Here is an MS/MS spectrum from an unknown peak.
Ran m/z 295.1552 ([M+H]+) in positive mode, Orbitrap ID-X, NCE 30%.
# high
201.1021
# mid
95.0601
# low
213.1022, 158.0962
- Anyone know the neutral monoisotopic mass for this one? 294.1481
- State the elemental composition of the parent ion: C17H19N4O+
- Fragmentation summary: 213.1022 C13H13N2O+; 201.1021 C12H13N2O+; 95.0601 C5H7N2+
- Fragment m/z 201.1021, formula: C12H13N2O+
- Seeing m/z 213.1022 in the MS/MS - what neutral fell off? C4H6N2
- Deduce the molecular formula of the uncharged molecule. C17H18N4O
- Name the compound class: N-alkylindoles
- Contained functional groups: lactam; benzene ring; indole; imidazole
- Proposed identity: alosetron
- Can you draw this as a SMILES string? Cc1[nH]cnc1CN1CCc2c(c3ccccc3n2C)C1=O
